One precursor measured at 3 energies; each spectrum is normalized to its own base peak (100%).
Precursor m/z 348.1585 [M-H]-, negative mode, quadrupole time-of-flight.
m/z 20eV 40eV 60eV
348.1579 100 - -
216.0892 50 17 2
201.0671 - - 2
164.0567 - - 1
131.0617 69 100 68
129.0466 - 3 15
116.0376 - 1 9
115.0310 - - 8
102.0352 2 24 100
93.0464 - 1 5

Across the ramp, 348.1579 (C18H18N7O-) is the base peak at the low end and 102.0352 (C7H4N-) at the high end.
List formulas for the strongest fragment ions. 216.0892 C10H10N5O-, 131.0617 C8H7N2-, 129.0466 C8H5N2-, 102.0352 C7H4N-. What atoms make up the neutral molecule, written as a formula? C18H19N7O. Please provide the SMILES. C(#N)c1cccc(N(C)C2CCN(c3nc4c(cnn4C)c(=O)[nH]3)C2)c1.
